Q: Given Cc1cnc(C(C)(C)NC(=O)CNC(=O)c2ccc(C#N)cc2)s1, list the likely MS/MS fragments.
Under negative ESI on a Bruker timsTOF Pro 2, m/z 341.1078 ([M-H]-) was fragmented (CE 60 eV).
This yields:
64.020:66 98.007:84 98.011:47 102.036:999 141.044:44 141.047:41 157.041:93 157.045:23
